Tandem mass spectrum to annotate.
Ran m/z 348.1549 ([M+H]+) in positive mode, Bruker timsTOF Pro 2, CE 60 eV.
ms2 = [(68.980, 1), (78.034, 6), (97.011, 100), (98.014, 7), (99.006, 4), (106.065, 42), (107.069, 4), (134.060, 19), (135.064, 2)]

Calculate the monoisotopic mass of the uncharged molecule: 347.1468. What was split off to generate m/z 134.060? C10H15FN2S. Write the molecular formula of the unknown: C18H22FN3OS. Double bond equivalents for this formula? 9. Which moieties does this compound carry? amide; tertiary amine; pyridine; pyrrolidine; thiophene. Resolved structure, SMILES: O=C(CCc1ccccn1)NCC1CC(F)CN1Cc1cccs1.
